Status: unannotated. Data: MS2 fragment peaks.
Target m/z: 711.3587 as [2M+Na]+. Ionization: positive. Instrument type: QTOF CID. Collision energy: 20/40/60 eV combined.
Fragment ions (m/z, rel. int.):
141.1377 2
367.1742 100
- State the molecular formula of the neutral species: C18H24N4O3
- Annotation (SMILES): COc1cccc(C(=O)NCCNC(=O)Cc2c(C)nn(C)c2C)c1
